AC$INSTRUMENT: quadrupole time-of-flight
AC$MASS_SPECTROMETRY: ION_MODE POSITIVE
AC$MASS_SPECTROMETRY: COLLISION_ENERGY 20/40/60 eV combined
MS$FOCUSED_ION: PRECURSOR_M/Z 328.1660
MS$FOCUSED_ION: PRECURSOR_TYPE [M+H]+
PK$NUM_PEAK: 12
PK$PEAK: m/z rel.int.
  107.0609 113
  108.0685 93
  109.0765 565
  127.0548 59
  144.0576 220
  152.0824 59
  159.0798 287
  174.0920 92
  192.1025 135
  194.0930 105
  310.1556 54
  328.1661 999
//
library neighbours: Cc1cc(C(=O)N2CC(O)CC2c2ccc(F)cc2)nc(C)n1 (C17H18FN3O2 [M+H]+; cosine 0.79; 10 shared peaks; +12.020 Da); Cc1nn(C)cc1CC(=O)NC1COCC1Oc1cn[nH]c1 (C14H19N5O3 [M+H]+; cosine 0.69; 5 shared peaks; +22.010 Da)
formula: C18H21N3O3
smiles: n1c(C)cc(C(=O)N2CC(O)CC2c2cccc(OC)c2)nc1C
name: 1-(2,6-dimethylpyrimidine-4-carbonyl)-5-(3-methoxyphenyl)pyrrolidin-3-ol
